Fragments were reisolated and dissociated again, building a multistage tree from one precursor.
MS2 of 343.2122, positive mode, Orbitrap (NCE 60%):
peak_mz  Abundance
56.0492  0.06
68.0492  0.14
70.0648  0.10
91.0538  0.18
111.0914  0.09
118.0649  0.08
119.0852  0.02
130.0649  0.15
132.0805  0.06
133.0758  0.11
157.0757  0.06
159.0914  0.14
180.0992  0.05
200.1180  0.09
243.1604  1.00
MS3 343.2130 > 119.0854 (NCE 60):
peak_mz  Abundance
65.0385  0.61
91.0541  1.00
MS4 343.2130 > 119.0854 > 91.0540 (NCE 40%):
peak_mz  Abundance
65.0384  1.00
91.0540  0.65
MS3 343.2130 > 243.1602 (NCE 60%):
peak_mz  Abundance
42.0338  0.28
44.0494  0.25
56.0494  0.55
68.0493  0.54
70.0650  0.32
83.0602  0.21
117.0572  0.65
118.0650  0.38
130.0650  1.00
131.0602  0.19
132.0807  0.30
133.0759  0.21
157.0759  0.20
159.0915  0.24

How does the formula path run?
C19H27N4O2+ -(C5H8O2)-> C14H19N4+
1. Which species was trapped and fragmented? [M+H]+
2. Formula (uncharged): C19H26N4O2
3. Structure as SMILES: Cc1cc(N2CCN(C(=O)OC(C)(C)C)CC2)n(-c2ccccc2)n1
